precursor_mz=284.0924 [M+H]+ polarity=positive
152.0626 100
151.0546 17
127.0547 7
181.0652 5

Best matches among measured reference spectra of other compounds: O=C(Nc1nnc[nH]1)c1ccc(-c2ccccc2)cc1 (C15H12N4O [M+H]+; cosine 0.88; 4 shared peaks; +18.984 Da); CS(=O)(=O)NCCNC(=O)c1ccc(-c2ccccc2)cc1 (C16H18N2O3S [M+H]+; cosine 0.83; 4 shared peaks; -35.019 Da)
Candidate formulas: C9H13N7O2S (-0.1 ppm), C16H13NO4 (+2.4 ppm), C11H14ClN5O2 (+5.4 ppm), C7H18N5O3PS (-5.9 ppm); 33 CHNOPSFCl formulas within 10 ppm
What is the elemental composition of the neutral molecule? C16H13NO4
Functional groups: carboxylic acid; amide; benzene ring; furan
Putative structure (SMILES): O=C(O)CNC(=O)Cc1cc2c(ccc3ccccc32)o1
Instrument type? Bruker timsTOF Pro 2
Which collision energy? 60 eV
CCS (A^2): 165.8
